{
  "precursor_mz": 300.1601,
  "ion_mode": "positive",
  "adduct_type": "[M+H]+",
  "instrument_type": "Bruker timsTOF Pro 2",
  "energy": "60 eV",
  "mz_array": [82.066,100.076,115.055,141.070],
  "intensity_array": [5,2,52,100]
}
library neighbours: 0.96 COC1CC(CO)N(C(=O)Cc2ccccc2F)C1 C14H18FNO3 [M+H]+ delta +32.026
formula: C18H21NO3
smiles: COC1CC(CO)N(C(=O)Cc2ccc3ccccc3c2)C1
